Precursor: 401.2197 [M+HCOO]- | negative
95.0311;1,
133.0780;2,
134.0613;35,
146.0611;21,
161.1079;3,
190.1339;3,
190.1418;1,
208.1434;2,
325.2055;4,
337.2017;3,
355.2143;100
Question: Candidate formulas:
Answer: C20H28N4O2 (+0.8 ppm), C10H26F2N10O2 (+1.9 ppm), C17H34F2O3S (+5.1 ppm), C13H33N4O5P (+7.4 ppm), C16H24N10 (+8.3 ppm); 33 CHNOPSFCl formulas within 10 ppm
Question: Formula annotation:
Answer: C20H28N4O2
Question: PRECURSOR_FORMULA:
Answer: C21H29N4O4-
Question: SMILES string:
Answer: CCn1nccc1C1OCCCC1CNCCc1cccc(C(N)=O)c1
Question: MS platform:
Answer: Bruker timsTOF Pro 2
Question: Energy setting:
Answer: stepped 20/40/60 eV
Question: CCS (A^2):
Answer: 197.9
